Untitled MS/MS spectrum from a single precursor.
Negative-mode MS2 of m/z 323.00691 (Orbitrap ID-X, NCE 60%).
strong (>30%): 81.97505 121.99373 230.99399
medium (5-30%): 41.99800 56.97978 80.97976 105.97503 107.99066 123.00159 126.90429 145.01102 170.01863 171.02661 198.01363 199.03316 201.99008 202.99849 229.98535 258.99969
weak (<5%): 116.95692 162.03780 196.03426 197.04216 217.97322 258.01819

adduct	[M-H]-
formula	C14H13ClN2OS2
smiles	O=C(NN=Cc1ccc(Cl)s1)c1csc2c1CCCC2
